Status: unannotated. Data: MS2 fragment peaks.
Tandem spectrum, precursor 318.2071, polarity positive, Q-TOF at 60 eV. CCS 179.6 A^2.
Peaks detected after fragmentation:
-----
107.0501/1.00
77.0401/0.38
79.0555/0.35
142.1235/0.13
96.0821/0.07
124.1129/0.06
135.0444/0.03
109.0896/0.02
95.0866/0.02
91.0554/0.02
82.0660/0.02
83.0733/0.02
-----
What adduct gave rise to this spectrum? [M+H]+. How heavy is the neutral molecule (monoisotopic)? 317.1991. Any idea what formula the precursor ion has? C19H28NO3+. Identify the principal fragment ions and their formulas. 142.1235 C8H16NO+; 135.0444 C8H7O2+; 124.1129 C8H14N+; 107.0501 C7H7O+; 96.0821 C6H10N+; 79.0555 C6H7+; 77.0401 C6H5+. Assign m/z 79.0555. C6H7+. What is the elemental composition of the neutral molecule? C19H27NO3. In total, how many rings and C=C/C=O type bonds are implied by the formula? 7. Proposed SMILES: CC(C)Oc1ccccc1CC(=O)N1CCC2(CCCOC2)C1.
